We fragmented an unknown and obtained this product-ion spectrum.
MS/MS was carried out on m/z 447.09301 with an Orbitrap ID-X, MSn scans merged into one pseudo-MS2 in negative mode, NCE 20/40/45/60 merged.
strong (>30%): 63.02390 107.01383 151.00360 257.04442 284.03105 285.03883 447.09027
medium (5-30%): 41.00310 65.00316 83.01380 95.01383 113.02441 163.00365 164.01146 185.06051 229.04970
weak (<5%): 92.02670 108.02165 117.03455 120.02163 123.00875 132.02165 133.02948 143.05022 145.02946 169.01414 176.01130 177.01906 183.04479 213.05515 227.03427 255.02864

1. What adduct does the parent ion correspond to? [M-H]-
2. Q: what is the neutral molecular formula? C21H20O11
3. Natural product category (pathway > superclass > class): Shikimates and Phenylpropanoids; Flavonoids; Flavonols
4. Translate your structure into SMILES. O=c1c(OC2OC(CO)C(O)C(O)C2O)c(-c2ccc(O)cc2)oc2cc(O)cc(O)c12
5. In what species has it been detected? Camellia sinensis, Phaseolus vulgaris, among others
